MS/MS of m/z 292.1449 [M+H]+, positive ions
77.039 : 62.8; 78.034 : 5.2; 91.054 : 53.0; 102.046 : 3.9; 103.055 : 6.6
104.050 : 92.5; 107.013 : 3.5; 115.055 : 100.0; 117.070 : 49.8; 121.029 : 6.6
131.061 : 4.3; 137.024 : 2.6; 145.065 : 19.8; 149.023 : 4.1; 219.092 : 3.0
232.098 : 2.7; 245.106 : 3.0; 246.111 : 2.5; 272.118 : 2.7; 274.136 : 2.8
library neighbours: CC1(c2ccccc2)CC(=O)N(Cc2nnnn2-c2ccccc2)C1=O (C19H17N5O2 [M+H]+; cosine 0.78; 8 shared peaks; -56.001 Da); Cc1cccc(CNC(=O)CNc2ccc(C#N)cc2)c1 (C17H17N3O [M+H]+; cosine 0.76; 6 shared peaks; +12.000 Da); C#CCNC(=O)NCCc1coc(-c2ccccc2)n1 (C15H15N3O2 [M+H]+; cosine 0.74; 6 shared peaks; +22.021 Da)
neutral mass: 291.1372
candidate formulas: C10H19ClFN7 (+0.6 ppm), C18H17N3O (+1.6 ppm), C15H18FN3O2 (-2.3 ppm), C8H15F2N9O (+3.0 ppm); 21 CHNOPSFCl formulas within 10 ppm
formula: C18H17N3O
diagnostic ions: 91.054 = benzyl/tropylium, 77.039 = phenyl
smiles: Cc1ccc(NC(=O)c2ccc3c(c2)CCC3)c2[nH]ncc12
instrument: Bruker timsTOF Pro 2
collision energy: 60 eV
ccs: 172.7
